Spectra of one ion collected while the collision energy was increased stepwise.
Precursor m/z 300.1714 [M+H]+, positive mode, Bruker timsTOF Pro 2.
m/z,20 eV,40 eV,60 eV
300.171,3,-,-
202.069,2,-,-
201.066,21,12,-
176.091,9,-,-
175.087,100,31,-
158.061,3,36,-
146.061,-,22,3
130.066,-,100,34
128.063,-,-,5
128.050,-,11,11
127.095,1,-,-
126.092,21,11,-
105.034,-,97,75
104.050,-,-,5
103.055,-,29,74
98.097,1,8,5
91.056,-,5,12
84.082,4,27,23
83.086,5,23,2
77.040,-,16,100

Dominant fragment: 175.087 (C10H11N2O+) at low energy, 77.040 (C6H5+) at high energy.
Question: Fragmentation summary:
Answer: 201.066 C11H9N2O2+, 175.087 C10H11N2O+, 158.061 C10H8NO+, 146.061 C9H8NO+, 130.066 C9H8N+, 128.050 C9H6N+, 126.092 C7H12NO+, 84.082 C5H10N+
Question: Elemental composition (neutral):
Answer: C17H21N3O2
Question: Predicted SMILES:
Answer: C1(C(C)C)CCN1C(=O)NCc1cc(-c2ccccc2)on1
